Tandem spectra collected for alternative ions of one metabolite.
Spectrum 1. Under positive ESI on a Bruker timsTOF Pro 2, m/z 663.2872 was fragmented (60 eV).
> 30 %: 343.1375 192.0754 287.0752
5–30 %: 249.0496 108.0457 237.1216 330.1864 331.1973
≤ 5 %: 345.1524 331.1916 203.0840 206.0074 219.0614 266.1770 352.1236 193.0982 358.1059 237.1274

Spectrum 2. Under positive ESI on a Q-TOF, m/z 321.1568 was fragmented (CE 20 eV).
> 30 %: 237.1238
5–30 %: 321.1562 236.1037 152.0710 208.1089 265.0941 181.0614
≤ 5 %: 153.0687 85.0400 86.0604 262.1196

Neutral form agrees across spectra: 320.1490 from 663.2872 as [2M+Na]+, 320.1495 from 321.1568 as [M+H]+.
Give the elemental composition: C15H20N4O4. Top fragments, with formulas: from the [2M+Na]+ precursor, 343.1375 C15H20N4NaO4+; 287.0752 C11H12N4NaO4+; 192.0754 C7H11N3NaO2+; 108.0457 C6H6NO+. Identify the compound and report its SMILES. CC(CC)c1cc(C(=O)N2CCOCC2c2nnc(C)o2)on1.
